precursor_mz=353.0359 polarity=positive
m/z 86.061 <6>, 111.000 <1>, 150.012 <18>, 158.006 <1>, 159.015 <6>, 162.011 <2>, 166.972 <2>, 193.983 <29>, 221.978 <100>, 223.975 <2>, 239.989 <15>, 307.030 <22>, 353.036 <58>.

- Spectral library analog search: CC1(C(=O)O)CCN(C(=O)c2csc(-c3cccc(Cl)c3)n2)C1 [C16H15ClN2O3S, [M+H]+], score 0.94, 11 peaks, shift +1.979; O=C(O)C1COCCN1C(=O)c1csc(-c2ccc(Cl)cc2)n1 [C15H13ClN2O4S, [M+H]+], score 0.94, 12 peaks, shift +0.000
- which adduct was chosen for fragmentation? [M+H]+
- Candidate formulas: C15H13ClN2O4S (+0.5 ppm), C10H13FN4O5S2 (-7.1 ppm), C11H19Cl2FO5S (-8.0 ppm); 150 CHNOPSFCl formulas within 10 ppm
- Give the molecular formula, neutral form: C15H13ClN2O4S
- Assign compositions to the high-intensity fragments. 307.030 C14H12ClN2O2S+; 221.978 C10H5ClNOS+; 193.983 C9H5ClNS+
- Losses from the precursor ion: CH2O2 (formic acid (or H2O + CO)) to 307.030
- What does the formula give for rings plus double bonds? 10
- 2D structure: O=C(O)C1CN(C(=O)c2csc(-c3ccc(Cl)cc3)n2)CCO1
- Instrument: Bruker timsTOF Pro 2
- Collision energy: 20/40/60 eV combined
- Collision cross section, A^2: 177.1
